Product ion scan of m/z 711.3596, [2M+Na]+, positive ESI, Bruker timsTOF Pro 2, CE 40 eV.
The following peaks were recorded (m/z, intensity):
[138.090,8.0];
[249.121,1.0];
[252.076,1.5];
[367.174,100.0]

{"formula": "C18H24N4O3", "fragments": "367.174 C18H24N4NaO3+, 138.090 C6H13NNaO+", "groups": "alcohol, urea, benzene ring, pyrrolidine", "smiles": "CC(CNC(=O)N1CCC(C)C1CO)c1nc(-c2ccccc2)no1"}
